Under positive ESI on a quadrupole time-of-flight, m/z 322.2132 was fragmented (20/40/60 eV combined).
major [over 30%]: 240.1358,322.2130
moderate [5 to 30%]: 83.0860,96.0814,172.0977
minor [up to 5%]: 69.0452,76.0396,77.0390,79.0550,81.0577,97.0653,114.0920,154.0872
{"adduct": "[M+H]+", "formula": "C17H27N3O3", "groups": "amide, alcohol, imidazole", "smiles": "CC1(OCC(=O)NC2CC(Cn3ccnc3)CC2O)CCCC1"}
